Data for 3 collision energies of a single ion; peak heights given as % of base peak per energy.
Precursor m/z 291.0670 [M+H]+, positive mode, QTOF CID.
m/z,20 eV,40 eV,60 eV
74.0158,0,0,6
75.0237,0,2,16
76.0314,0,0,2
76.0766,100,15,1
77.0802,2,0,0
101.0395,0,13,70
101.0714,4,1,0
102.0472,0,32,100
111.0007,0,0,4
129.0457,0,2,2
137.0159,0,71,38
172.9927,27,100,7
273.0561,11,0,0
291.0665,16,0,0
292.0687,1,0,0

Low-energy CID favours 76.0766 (C3H10NO+), whereas high-energy CID favours 102.0472 (C8H6+).
{"formula": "C12H16Cl2N2O2", "smiles": "CC(O)CNC(=O)NC(C)c1cc(Cl)ccc1Cl", "name": "1-[(1S)-1-(2,5-dichlorophenyl)ethyl]-3-[(2R)-2-hydroxypropyl]urea"}
